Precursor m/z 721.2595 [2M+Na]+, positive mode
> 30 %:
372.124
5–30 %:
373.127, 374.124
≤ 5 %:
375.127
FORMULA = C18H23NO4S
INSTRUMENT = Bruker timsTOF Pro 2
COLLISION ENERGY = 20 eV
CCS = 264.3
